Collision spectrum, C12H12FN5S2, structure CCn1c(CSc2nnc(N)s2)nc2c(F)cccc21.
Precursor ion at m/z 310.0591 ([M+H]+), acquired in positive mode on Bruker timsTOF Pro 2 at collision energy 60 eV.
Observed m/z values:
BEGIN PEAKS
83.030 / 31
95.030 / 18
102.034 / 14
109.045 / 75 <C7H6F+>
110.041 / 32
116.051 / 8
117.045 / 14 <C7H5N2+>
122.041 / 27
129.045 / 13 <C8H5N2+>
135.049 / 15
136.056 / 20
137.052 / 77 <C7H6FN2+>
149.052 / 100 <C8H6FN2+>
150.059 / 60 <C8H7FN2+>
151.067 / 30 <C8H8FN2+>
161.051 / 17 <C9H6FN2+>
163.067 / 11 <C9H8FN2+>
175.067 / 55 <C10H8FN2+>
177.083 / 38 <C10H10FN2+>
181.024 / 17 <C8H6FN2S+>
END PEAKS
